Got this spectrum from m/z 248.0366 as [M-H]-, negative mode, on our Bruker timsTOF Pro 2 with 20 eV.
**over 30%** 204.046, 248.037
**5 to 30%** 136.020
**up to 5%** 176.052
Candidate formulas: C12H8FNO4 (+0.6 ppm), C6H12N5O2PS (-4.2 ppm), C13H9F2NS (+6.0 ppm), C6H10F3NO6 (-8.6 ppm), C10H5F2N5O (-9.4 ppm); 26 CHNOPSFCl formulas within 10 ppm. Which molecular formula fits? C12H8FNO4. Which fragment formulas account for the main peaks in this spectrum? 204.046 C11H7FNO2-, 176.052 C10H7FNO-, 136.020 C7H3FNO-. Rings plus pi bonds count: 9. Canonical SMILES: O=C(Nc1cc(F)ccc1C(=O)O)c1ccoc1. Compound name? 4-fluoro-2-(furan-3-amido)benzoic acid.
